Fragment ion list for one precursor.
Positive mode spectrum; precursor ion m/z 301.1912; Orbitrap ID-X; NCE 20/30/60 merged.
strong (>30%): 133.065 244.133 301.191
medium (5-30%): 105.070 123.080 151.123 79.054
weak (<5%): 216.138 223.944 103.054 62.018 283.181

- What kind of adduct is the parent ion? [M+H]+
- What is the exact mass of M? 300.1838
- Formula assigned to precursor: C18H25N2O2+
- Interpreted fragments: 244.133 C15H18NO2+; 216.138 C14H18NO+; 151.123 C9H15N2+; 133.065 C9H9O+; 123.080 C8H11O+; 105.070 C8H9+; 79.054 C6H7+
- m/z 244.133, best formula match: C15H18NO2+
- To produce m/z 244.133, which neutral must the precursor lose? C3H7N
- what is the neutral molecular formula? C18H24N2O2
- Ring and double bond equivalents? 8
- Substructure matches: amide, benzene ring, piperidine
- Tentative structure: Cc1cc(C)cc(C(=O)N2CCCC(C(=O)NC3CC3)C2)c1
